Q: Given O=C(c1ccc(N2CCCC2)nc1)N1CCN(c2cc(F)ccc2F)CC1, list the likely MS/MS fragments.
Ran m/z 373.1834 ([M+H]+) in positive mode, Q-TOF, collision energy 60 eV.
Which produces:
strong (>30%): 78.034 [C5H4N+] 106.029 [C6H4NO+] 135.056 [C7H7N2O+] 147.092 [C9H11N2+] 148.099 [C9H12N2+] 175.087 [C10H11N2O+] 177.103 [C10H13N2O+]
medium (5-30%): 70.066 [C4H8N+] 108.045 [C6H6NO+] 120.081 133.040 [C7H5N2O+] 149.108 [C9H13N2+]
